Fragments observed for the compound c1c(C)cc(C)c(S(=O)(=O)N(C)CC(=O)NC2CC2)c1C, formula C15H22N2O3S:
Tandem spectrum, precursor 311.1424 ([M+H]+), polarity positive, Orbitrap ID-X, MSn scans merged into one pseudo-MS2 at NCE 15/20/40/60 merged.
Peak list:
- intermediate, 5–30 %: 147.0915 137.0960 117.0696 104.0618 70.0650
- dominant, > 30 %: 226.0897 191.0484 183.0474 119.0853 91.0540 84.0806 44.0494
